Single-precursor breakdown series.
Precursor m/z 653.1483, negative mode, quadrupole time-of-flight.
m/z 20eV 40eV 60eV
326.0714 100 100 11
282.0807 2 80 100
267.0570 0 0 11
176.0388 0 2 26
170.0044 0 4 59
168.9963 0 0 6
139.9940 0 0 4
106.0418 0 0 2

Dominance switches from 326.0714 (C14H16NO6S-) to 282.0807 (C13H16NO4S-) across the collision energy range.
{"adduct": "[2M-H]-", "fragments": "326.0714 C14H16NO6S-, 282.0807 C13H16NO4S-, 176.0388 C6H10NO3S-, 170.0044 C7H6O3S-", "formula": "C14H17NO6S", "smiles": "COc1cc(C(=O)O)ccc1S(=O)(=O)N(C1CC1)C1COC1", "name": "4-[cyclopropyl(oxetan-3-yl)sulfamoyl]-3-methoxybenzoic acid"}
